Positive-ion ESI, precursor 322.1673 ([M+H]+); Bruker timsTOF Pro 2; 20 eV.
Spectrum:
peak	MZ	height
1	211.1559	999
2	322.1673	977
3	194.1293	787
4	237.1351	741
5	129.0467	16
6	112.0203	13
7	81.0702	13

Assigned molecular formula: C15H20FN5O2
What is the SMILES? Cn1c(CC2CCCCC2NC(=O)c2cc(F)c[nH]2)n[nH]c1=O
